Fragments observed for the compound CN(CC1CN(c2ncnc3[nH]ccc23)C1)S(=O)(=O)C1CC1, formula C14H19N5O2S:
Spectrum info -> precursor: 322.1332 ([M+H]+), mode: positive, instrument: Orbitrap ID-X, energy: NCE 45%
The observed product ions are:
147.0663,24.6 (C7H7N4+) | 148.0424,2.4 (C5H10NO2S+) | 158.0710,9.5 (C9H8N3+) | 159.0663,37.8 (C8H7N4+) | 173.0820,100.0 (C9H9N4+) | 174.0899,31.9 (C9H10N4+)
187.0978,2.3 (C10H11N4+) | 216.1243,3.6 (C11H14N5+) | 322.1328,10.1 (C14H20N5O2S+)
